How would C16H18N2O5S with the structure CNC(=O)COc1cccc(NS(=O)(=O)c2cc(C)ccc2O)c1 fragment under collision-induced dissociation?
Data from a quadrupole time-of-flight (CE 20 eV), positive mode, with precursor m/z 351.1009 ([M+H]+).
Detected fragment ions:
109.0518 5 C6H7NO+
110.0612 2 C6H8NO+
122.0604 3 C7H8NO+
150.0556 8 C8H8NO2+
163.0869 100 C9H11N2O+
180.0900 95 C9H12N2O2+
243.0443 22 C9H11N2O4S+
351.0991 3 C16H19N2O5S+
Collision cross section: 175.6
